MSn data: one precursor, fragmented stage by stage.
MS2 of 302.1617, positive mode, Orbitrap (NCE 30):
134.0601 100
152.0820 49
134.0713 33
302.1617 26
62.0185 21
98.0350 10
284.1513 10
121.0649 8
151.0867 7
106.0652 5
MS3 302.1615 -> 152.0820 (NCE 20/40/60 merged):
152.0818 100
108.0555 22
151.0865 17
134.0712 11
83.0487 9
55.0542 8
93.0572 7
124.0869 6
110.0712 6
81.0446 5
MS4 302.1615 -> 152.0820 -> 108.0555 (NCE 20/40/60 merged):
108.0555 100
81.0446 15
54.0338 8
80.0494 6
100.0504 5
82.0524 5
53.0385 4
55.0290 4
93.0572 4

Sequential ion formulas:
C15H20N5O2+ -(C8H10N2O)-> C7H10N3O+ -(C2H4O)-> C5H6N3+
ADDUCT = [M+H]+
FORMULA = C15H19N5O2
SMILES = CCc1cnccc1C(=O)NCC1CCC(c2ncn[nH]2)O1
